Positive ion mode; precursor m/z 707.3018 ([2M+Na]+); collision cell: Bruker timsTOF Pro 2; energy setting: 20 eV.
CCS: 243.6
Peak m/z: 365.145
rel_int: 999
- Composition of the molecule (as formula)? C17H21F3N2O2
- In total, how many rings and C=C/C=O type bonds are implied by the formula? 7
